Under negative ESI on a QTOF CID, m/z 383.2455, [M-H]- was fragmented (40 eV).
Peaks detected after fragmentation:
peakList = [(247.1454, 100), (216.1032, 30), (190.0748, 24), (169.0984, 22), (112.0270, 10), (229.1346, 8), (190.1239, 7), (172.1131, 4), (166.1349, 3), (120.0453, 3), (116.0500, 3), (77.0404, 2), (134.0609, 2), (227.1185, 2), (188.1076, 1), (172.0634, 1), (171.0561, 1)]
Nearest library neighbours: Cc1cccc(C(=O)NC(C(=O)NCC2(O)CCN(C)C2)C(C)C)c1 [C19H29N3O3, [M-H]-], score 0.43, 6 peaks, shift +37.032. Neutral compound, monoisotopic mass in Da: 384.2525. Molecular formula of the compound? C22H32N4O2. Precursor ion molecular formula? C22H31N4O2-. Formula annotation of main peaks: 247.1454 C14H19N2O2-, 229.1346 C14H17N2O-, 216.1032 C13H14NO2-, 190.0748 C10H10N2O2-, 169.0984 C8H13N2O2-. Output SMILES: C(c1cc(C(C)(C)C)[nH]n1)N(C)C(=O)C(NC(=O)c1ccccc1)C(C)CC.
